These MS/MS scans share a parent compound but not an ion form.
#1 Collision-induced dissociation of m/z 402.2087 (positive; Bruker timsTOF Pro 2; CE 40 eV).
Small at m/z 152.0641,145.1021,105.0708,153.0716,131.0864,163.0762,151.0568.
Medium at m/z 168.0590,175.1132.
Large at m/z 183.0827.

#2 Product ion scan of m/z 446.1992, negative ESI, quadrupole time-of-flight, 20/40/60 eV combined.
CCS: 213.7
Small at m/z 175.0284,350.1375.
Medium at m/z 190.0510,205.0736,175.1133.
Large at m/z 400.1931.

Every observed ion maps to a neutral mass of 401.2014 from 402.2087 as [M+H]+, 401.2010 from 446.1992 as [M+HCOO]-.
{"formula": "C23H28FNO4", "fragments": "from the [M+H]+ precursor, 183.0827 C10H12FO2+; 168.0590 C9H9FO2+; 152.0641 C9H9FO+", "smiles": "COc1cc(F)c(C(C)NC(=O)C2(c3ccc(C)cc3)CCOCC2)cc1OC"}
